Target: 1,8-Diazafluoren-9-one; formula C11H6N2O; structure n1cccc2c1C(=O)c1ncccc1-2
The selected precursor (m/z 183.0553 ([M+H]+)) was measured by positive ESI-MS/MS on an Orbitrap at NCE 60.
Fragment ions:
> 30 % at m/z 183.0555 [C11H7N2O+]	155.0604 [C10H7N2+]	128.0495.
5–30 % at m/z 129.0447	119.0491	96.0444	95.0491	91.0542	78.0338 [C5H4N+].
≤ 5 % at m/z 153.0449 [C10H5N2+]	147.0554	105.0447	101.0386	77.0385.
